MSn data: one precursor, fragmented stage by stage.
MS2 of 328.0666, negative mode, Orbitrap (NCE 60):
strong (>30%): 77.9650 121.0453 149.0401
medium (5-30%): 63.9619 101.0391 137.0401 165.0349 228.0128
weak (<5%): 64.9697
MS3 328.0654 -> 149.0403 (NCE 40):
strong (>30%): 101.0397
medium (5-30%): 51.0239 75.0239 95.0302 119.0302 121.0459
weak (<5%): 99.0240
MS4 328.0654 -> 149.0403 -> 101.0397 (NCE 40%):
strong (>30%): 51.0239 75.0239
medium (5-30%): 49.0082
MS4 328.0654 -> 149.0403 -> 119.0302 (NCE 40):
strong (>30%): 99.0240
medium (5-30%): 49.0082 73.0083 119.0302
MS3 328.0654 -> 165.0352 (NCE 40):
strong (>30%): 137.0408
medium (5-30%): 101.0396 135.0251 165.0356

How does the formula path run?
C14H15FNO5S- -(C5H9NO4S)-> C9H6FO- -(CHFO)-> C8H5-
C14H15FNO5S- -(C5H9NO4S)-> C9H6FO- -(CH2O)-> C8H4F-
{"adduct": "[M-H]-", "formula": "C14H16FNO5S", "smiles": "Cc1c(S(=O)(=O)NC(C(=O)O)C(C)C)oc2ccc(F)cc12"}
